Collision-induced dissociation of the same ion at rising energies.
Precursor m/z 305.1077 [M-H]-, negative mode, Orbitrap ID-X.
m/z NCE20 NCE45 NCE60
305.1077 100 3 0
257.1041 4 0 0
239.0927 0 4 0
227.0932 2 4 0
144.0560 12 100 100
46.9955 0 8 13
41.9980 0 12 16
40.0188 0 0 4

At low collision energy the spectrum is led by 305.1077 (C14H17N4O2S-); at high energy, 144.0560 (C8H6N3-) takes over.
Fragments: 144.0560 C8H6N3-, 46.9955 CH3S-, 41.9980 CNO-
Formula: C14H18N4O2S
Smiles: CSCCC(CO)NC(=O)c1cc(-c2ccccn2)n[nH]1
Name: N-)1-hydroxy-4-(methylsulfanyl)butan-2-yl(-3-(pyridin-2-yl)-1H-pyrazole-5-carboxamide
